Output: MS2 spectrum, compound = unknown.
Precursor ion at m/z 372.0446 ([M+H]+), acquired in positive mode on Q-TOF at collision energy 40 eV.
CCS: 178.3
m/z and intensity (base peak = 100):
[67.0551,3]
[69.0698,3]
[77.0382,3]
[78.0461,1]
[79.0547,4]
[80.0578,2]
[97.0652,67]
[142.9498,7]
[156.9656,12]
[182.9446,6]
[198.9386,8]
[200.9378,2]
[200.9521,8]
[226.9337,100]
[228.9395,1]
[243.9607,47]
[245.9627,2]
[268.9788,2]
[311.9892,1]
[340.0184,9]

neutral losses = CH4O (methanol) to 340.0184
formula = C15H18BrNO5
smiles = c1c(Br)cc(C(=O)NC2(COC)CCOCC2)cc1C(=O)O
